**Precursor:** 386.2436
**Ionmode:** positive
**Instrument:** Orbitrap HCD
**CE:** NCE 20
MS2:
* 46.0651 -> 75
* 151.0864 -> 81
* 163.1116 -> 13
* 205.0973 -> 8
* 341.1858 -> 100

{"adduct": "[M+H-H2O]+", "neutral_mass": "403.2471", "formula": "C22H33N3O4", "precursor_ion": "C22H32N3O3+", "fragments": "205.0973 C11H13N2O2+; 163.1116 C11H15O+; 151.0864 C8H11N2O+", "smiles": "Cc1[nH]c(C(=O)N2CCC(CC(=O)N3CCCC3)CC2)c(C)c1C(=O)OC(C)C", "name": "PROPAN-2-YL 2,4-DIMETHYL-5-{4-[2-OXO-2-(PYRROLIDIN-1-YL)ETHYL]PIPERIDINE-1-CARBONYL}-1H-PYRROLE-3-CARBOXYLATE"}
